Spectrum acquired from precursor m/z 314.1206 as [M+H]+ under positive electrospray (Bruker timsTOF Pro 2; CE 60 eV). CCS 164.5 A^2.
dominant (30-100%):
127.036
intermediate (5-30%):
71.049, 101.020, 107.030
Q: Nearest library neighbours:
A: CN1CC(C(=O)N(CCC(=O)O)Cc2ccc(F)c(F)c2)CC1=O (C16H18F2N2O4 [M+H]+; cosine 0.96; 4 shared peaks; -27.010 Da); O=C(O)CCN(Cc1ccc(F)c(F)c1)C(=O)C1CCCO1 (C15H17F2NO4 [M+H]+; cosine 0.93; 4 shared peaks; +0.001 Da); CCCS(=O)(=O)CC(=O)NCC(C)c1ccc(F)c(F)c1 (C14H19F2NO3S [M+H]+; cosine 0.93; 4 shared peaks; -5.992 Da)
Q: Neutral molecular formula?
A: C15H17F2NO4
Q: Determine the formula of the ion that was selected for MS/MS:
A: C15H18F2NO4+
Q: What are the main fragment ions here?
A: 127.036 C7H5F2+, 71.049 C4H7O+
Q: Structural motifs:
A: carboxylic acid; amide; benzene ring; aryl fluoride
Q: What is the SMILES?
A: O=C(O)CCN(Cc1cccc(F)c1F)C(=O)C1CCCO1
